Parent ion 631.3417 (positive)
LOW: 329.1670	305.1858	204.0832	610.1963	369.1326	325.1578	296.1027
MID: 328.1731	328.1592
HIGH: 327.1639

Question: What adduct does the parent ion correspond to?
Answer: [2M+Na]+
Question: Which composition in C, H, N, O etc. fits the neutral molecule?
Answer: C13H20N8O
Question: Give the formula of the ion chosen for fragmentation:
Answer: C26H40N16NaO2+
Question: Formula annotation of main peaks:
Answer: 327.1639 C13H20N8NaO+
Question: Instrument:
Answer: Bruker timsTOF Pro 2
Question: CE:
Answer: 20 eV
Question: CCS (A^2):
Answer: 233.0
